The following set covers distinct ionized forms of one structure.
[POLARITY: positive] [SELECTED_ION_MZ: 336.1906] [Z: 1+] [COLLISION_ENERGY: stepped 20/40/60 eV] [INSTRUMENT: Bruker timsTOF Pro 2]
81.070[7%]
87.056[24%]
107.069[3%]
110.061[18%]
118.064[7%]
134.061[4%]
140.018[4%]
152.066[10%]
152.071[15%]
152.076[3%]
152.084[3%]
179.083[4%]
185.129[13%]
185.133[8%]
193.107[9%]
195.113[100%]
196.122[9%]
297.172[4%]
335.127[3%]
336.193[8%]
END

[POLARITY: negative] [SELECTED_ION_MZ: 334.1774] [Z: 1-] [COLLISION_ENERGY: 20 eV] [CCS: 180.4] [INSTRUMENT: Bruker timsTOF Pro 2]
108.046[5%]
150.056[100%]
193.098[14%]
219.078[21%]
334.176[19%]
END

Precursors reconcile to 335.1833 from 336.1906 as [M+H]+; 335.1847 from 334.1774 as [M-H]-.
Formula: C17H25N3O4
Fragments: from the [M+H]+ precursor, 195.113 C10H15N2O2+; 185.129 C9H17N2O2+; 152.071 C8H10NO2+; 110.061 C6H8NO+; 87.056 C3H7N2O+
Smiles: CC(=O)Nc1cccc(OCCNC(=O)NC2CCC(O)CC2)c1
